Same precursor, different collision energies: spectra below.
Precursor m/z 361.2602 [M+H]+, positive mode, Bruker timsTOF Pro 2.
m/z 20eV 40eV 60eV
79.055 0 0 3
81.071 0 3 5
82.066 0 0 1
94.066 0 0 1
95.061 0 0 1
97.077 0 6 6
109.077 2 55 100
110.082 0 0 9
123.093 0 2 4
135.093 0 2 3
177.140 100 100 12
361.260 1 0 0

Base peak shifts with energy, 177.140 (C11H17N2+) first, then 109.077 (C6H9N2+) at the top of the ramp.
- Fragment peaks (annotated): 177.140 C11H17N2+; 109.077 C6H9N2+
- MolecularFormula: C20H32N4O2
- Structure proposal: Cn1cc(CN2CCN(C(=O)C3CCCO3)CC2)c(C2CCCCC2)n1
